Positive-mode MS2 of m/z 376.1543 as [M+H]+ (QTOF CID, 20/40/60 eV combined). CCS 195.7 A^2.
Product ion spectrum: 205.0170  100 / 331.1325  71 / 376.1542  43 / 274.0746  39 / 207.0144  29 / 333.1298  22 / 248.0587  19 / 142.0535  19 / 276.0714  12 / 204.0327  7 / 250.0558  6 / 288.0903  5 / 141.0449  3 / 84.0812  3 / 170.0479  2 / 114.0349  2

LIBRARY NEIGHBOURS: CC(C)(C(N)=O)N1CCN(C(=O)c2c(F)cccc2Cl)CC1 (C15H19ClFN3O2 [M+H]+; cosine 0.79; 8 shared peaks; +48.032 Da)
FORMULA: C18H22ClN5O2
NEUTRAL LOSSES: CH3NO (formamide (or NH3 + CO)) to 331.1325
SMILES: c1(Cl)cccc(-n2ccc(C(=O)N3CCN(C(C)(C)C(N)=O)CC3)n2)c1
